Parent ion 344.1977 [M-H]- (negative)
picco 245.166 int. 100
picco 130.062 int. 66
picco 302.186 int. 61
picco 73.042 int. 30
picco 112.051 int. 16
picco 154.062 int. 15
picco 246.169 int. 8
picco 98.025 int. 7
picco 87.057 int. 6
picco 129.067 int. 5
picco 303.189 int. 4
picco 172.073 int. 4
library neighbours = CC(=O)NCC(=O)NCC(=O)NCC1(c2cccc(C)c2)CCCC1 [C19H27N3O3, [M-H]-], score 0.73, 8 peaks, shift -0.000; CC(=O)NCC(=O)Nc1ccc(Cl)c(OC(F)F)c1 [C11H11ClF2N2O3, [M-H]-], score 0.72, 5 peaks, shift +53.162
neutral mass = 345.2052
formula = C19H27N3O3
precursor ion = C19H26N3O3-
groups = amide; benzene ring
smiles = CC(=O)NCC(=O)NCC(=O)NC1CC(C)(C)CCc2ccccc21
instrument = Bruker timsTOF Pro 2
collision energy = 40 eV
ccs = 194.9
